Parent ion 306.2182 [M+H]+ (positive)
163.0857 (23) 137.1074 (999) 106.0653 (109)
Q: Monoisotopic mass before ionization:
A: 305.2103
Q: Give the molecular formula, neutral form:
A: C17H27N3O2
Q: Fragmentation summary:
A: 137.1074 C8H13N2+, 106.0653 C7H8N+
Q: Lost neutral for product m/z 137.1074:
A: C9H15NO2
Q: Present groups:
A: urea; pyridine
Q: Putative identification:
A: 3-(3-ethoxy-2,2-dimethylcyclobutyl)-1-methyl-1-[1-(pyridin-2-yl)ethyl]urea
Q: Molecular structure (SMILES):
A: CCOC1CC(NC(=O)N(C)C(C)c2ccccn2)C1(C)C
Q: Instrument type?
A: Bruker timsTOF Pro 2
Q: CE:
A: 20 eV
Q: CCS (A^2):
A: 180.0
